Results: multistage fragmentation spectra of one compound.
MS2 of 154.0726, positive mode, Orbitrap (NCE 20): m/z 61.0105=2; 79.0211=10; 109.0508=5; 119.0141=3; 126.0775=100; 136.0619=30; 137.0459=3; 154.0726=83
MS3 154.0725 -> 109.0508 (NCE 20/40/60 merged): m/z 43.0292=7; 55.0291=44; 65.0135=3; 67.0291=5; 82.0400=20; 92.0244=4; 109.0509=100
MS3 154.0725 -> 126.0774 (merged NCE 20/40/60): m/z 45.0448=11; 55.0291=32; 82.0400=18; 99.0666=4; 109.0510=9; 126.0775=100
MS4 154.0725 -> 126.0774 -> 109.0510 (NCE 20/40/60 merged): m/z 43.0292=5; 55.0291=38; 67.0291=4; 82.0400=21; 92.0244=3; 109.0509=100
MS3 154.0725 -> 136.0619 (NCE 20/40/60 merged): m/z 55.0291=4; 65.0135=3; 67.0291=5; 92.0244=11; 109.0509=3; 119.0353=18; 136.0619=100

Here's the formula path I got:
C5H8N5O+ -(CH3NO)-> C4H5N4+
C5H8N5O+ -(CO)-> C4H8N5+ -(H3N)-> C4H5N4+
C5H8N5O+ -(H2O)-> C5H6N5+
ADDUCT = [M+H]+
FORMULA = C5H7N5O
SMILES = Nc1ncnc(N)c1NC=O
